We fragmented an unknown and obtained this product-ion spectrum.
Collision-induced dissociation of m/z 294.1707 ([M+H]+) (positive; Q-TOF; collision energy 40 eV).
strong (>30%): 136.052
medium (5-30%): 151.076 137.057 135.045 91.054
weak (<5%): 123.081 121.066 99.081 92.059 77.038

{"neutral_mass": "293.1627", "precursor_ion": "C16H24NO4+", "diagnostic_ions": "91.054 = benzyl/tropylium", "formula": "C16H23NO4", "rdbe": "6", "groups": "amide; methoxy; benzene ring", "smiles": "COc1cccc(CNC(=O)C2CCCOC2C)c1OC"}
